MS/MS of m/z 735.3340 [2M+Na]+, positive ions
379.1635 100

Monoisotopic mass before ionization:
356.1736
What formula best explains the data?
C20H24N2O4
MS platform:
Bruker timsTOF Pro 2
Energy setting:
40 eV
Collision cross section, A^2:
268.3
